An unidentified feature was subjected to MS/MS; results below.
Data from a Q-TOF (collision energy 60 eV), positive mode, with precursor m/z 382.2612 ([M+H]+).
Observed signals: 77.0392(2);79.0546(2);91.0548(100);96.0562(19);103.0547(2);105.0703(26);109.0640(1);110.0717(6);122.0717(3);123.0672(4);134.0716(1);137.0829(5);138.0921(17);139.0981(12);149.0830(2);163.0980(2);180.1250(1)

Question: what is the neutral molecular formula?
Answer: C22H31N5O
Question: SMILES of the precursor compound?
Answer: CC(C)C(Cc1ccccc1)C(=O)N1CCC(N(C)Cc2nccc(N)n2)C1
